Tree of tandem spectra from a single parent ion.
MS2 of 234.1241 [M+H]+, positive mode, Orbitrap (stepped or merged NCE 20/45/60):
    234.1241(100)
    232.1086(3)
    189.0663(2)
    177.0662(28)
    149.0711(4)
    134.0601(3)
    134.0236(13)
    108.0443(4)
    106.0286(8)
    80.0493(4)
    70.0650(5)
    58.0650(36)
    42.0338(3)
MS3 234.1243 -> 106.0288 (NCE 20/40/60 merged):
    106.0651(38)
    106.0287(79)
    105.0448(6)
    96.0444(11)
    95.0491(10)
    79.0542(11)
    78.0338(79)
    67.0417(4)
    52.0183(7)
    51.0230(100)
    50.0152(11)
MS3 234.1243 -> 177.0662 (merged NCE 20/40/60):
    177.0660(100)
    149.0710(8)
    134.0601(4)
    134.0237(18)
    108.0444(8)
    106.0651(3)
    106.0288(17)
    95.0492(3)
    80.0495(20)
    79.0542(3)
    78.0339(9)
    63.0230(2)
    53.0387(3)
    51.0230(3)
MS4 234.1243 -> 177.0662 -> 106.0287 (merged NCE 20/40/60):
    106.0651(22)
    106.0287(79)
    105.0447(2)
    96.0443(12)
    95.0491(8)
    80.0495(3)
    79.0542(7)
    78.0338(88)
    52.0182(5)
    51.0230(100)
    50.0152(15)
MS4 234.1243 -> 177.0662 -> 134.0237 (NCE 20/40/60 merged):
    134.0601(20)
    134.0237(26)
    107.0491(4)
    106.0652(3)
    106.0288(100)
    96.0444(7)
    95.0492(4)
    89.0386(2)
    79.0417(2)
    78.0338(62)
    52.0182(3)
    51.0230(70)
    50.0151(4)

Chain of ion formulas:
C12H16N3O2+ -(C6H12N2O)-> C6H4NO+
C12H16N3O2+ -(C3H7N)-> C9H9N2O2+ -(C3H5NO)-> C6H4NO+
C12H16N3O2+ -(C3H7N)-> C9H9N2O2+ -(C2H5N)-> C7H4NO2+
1. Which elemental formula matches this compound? C12H15N3O2
2. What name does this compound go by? Pardoprunox
3. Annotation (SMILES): CN1CCN(c2cccc3[nH]c(=O)oc23)CC1
